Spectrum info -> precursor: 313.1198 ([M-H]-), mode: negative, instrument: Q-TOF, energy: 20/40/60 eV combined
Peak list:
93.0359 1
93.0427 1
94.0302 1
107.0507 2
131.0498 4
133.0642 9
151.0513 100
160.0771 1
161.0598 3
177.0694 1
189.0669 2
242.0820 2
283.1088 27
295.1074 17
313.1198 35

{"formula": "C17H18N2O4", "smiles": "COc1ncccc1C(=O)NC1(CO)COc2ccccc2C1"}
